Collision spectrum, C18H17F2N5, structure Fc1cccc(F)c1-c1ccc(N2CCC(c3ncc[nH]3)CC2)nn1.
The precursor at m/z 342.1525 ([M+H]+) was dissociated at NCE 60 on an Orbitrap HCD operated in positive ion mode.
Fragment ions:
strong (>30%): 135.0916 193.0572 220.0682
medium (5-30%): 55.0291 69.0447 81.0447 82.0651 106.0525 107.0603 109.0760 119.0603 120.0682
